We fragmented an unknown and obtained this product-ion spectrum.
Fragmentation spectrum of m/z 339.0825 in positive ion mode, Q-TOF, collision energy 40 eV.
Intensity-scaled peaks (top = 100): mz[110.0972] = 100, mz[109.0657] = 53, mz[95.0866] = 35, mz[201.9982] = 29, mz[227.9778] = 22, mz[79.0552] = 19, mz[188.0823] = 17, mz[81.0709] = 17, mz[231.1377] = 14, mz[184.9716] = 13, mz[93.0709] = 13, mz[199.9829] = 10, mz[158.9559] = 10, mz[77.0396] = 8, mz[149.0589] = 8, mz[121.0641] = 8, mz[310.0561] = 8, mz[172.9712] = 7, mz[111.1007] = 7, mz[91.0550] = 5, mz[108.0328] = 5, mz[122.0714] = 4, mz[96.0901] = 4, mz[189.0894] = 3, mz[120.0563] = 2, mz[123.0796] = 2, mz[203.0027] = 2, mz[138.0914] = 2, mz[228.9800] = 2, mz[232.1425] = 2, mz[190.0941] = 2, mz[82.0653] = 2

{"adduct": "[M+H]+", "formula": "C14H19BrN4O", "smiles": "O=C(C1NCC12CCCC2)N1CCn2ncc(Br)c2C1"}
